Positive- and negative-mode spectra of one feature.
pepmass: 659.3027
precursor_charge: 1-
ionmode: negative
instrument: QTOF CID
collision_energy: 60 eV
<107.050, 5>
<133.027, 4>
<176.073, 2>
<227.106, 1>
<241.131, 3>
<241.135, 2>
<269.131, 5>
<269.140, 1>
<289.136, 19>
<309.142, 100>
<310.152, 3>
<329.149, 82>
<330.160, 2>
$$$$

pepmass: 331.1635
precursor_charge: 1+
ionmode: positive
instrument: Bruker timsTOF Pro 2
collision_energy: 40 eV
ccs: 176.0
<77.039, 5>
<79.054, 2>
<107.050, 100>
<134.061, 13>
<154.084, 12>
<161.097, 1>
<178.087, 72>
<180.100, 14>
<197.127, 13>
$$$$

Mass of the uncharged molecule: 330.1550 from 659.3027 as [2M-H]-, 330.1562 from 331.1635 as [M+H]+.
1. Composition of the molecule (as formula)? C16H21F3N2O2
2. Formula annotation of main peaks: from the [M+H]+ precursor, 197.127 C8H16F3N2+; 180.100 C8H13F3N+; 178.087 C10H12NO2+; 154.084 C6H11F3N+; 77.039 C6H5+
3. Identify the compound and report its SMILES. CC1(C)CN(CC(F)(F)F)CCN1C(=O)Cc1cccc(O)c1
